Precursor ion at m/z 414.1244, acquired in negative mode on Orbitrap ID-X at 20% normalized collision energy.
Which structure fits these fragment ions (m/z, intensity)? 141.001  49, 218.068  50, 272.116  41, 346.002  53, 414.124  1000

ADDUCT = [M-H]-
FORMULA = C19H21N5O4S
PRECURSOR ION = C19H20N5O4S-
FRAGMENTS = 272.116 C13H14N5O2-; 218.068 C9H8N5O2-; 141.001 C6H5O2S-
SMILES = c1cccc(S(=O)(=O)CC(CC)NC(=O)c2cnn(-c3ccc(=O)[nH]n3)c2C)c1
NAME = N-[1-(benzenesulfonyl)butan-2-yl]-5-methyl-1-(6-oxo-1,6-dihydropyridazin-3-yl)-1H-pyrazole-4-carboxamide
